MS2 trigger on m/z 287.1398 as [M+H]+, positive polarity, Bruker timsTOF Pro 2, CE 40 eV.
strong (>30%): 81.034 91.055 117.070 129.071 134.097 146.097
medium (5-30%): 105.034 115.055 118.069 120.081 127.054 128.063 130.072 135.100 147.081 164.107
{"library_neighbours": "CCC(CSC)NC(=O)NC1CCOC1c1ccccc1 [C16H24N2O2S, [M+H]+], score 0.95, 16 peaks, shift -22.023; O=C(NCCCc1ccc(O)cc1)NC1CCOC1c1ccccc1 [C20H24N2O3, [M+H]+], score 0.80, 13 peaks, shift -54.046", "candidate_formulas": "C9H24ClN4O2P (-0.1 ppm), C10H24Cl2N4O (-0.7 ppm), C16H18N2O3 (+2.7 ppm), C7H23N6O2PS (-5.4 ppm), C12H22F3O2P (+5.5 ppm); 31 CHNOPSFCl formulas within 10 ppm", "formula": "C16H18N2O3", "fragments": "164.107 C10H14NO+; 146.097 C10H12N+; 134.097 C9H12N+; 129.071 C10H9+; 128.063 C10H8+; 117.070 C9H9+; 91.055 C7H7+; 81.034 C5H5O+", "smiles": "O=C(NCc1ccco1)NC1CCOC1c1ccccc1"}
